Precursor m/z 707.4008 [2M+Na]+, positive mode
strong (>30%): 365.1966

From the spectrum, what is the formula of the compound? C19H26N4O2. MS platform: Bruker timsTOF Pro 2. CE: 20/40/60 eV combined. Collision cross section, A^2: 269.6.
